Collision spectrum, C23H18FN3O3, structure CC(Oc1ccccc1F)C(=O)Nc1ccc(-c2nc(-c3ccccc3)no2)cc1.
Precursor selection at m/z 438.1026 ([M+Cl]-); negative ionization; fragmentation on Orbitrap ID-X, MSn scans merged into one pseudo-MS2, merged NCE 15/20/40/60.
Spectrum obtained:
# +++, >30%
111.024, 402.126 [C23H17FN3O3-]
# ++, 5-30%
41.998 [CNO-], 117.046 [C7H5N2-], 158.025, 234.080, 237.066, 251.083, 354.125 [C22H16N3O2-]
# +, <5%
92.051 [C6H6N-], 134.024, 227.061, 233.072, 290.092 [C17H12N3O2-], 330.105, 338.129 [C22H16N3O-]
